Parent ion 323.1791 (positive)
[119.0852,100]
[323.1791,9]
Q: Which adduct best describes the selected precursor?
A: [M+H]+
Q: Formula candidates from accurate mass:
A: C15H20F2N6 (+0.2 ppm), C17H26N2O2S (+1.0 ppm), C25H22 (-1.0 ppm), C10H26N8S2 (-1.1 ppm), C14H27FN2O3S (-2.5 ppm); 15 CHNOPSFCl formulas within 5 ppm
Q: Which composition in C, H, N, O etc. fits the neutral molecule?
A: C17H26N2O2S
Q: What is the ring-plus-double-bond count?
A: 6
Q: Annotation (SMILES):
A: Cc1ccc(C)c(CN2CCCC(NS(=O)(=O)C3CC3)C2)c1
Q: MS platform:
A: Orbitrap ID-X
Q: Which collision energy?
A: NCE 30%
